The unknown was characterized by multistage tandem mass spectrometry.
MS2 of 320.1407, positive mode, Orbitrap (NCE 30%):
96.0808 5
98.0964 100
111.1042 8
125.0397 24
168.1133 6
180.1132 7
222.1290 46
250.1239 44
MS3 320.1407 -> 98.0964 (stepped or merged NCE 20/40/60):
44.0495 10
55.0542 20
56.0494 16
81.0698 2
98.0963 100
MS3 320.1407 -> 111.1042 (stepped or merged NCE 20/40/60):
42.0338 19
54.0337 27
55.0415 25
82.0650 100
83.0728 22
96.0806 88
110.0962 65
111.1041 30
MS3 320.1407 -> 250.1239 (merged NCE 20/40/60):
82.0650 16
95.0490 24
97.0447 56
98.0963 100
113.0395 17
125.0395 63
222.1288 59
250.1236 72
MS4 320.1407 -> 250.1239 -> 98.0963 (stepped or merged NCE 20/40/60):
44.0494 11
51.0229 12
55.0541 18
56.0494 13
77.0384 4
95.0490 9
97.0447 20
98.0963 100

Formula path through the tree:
C16H19FN3O3+ -(C10H7FN2O3)-> C6H12N+
C16H19FN3O3+ -(C9H6FN2O3)-> C7H13N+
C16H19FN3O3+ -(C2H2N2O)-> C14H17FNO2+ -(C8H5FO2)-> C6H12N+
ADDUCT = [M+H]+
FORMULA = C16H18FN3O3
SMILES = O=C(COc1ccccc1F)N1CCCCCC1c1ncon1
